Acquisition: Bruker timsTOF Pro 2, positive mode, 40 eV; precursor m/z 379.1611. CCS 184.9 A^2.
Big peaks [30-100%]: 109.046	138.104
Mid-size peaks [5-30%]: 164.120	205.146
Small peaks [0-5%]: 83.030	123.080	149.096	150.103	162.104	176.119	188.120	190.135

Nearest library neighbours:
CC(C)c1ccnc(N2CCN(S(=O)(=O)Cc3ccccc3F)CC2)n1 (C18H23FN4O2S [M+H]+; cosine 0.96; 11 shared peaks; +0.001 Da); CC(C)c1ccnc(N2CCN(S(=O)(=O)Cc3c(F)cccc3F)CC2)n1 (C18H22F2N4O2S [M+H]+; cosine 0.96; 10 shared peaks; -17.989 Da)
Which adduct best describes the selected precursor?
[M+H]+
Based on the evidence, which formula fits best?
C18H23FN4O2S
The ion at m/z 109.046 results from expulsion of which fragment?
C11H18N4O2S
Motif-indicating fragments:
109.046 = fluorobenzyl
How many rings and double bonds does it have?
9
Structural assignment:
CC(C)c1ccnc(N2CCN(S(=O)(=O)Cc3cccc(F)c3)CC2)n1
